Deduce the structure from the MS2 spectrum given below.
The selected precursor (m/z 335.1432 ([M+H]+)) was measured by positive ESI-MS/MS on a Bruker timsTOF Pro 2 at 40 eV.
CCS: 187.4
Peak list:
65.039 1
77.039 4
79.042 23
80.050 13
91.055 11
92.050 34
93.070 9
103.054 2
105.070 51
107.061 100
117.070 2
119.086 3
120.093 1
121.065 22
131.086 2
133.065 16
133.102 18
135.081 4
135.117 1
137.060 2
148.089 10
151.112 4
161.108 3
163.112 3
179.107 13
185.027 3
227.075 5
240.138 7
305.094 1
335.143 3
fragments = 107.061 C6H7N2+, 105.070 C8H9+, 92.050 C6H6N+
diagnostic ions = 91.055 = benzyl/tropylium; 77.039 = phenyl
formula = C17H22N2O3S
groups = methoxy, sulfonamide, benzene ring, pyridine
smiles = COc1cc(C)c(C(C)C)cc1S(=O)(=O)NCc1cccnc1
